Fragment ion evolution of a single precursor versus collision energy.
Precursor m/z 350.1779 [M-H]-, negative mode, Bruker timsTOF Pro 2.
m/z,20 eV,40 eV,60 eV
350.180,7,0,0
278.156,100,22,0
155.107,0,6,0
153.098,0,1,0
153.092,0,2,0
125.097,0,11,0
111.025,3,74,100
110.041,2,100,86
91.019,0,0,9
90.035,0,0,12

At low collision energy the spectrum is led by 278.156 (C16H21FNO2-); at high energy, 111.025 (C6H4FO-) takes over.
1. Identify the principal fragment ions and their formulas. 278.156 C16H21FNO2-; 125.097 C8H13O-; 111.025 C6H4FO-; 90.035 C6H4N-
2. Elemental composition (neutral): C19H26FNO4
3. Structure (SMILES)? CC(Oc1cccc(F)c1)C(=O)NCC1CCC2(CCOCC2)C1O
